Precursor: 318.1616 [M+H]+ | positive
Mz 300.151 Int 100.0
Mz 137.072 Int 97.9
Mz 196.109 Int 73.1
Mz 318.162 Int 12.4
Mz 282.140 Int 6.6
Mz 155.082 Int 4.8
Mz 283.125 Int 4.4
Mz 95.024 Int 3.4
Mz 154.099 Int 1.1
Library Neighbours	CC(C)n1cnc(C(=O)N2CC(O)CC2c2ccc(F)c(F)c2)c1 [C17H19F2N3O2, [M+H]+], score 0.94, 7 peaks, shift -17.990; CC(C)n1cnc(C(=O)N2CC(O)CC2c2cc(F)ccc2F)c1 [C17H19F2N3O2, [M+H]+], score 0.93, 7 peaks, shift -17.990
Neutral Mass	317.1540
Candidate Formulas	C10H20FN9S (-1.0 ppm), C17H20FN3O2 (+1.2 ppm), C9H24FN5O4S (+3.2 ppm), C9H25ClFN7S (-6.8 ppm), C10H25FN3O5P (+8.6 ppm); 29 CHNOPSFCl formulas within 10 ppm
Formula	C17H20FN3O2
Fragments	300.151 C17H19FN3O+; 282.140 C17H17FN3+; 196.109 C9H14N3O2+
Groups	amide; alcohol; benzene ring; pyrrolidine; imidazole; aryl fluoride
Smiles	n1(C(C)C)cnc(C(=O)N2CC(O)CC2c2ccc(F)cc2)c1
Instrument	Bruker timsTOF Pro 2
Collision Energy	20 eV
Ccs	172.8
